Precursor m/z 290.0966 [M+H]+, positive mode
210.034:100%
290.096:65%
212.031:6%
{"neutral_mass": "289.0885", "candidate_formulas": "C14H15N3O2S (+2.9 ppm), C6H20ClN7S2 (-5.8 ppm), C11H13F2N3O4 (+6.6 ppm), C8H15ClF3N5O (-8.3 ppm); 39 CHNOPSFCl formulas within 10 ppm", "formula": "C14H15N3O2S", "precursor_ion": "C14H16N3O2S+", "fragments": "210.034 C8H8N3O2S+", "smiles": "Cn1cc(-c2ncc(C(=O)OC3(C4CC4)CC3)s2)cn1", "instrument": "Bruker timsTOF Pro 2", "collision_energy": "20 eV", "ccs": "171.9"}
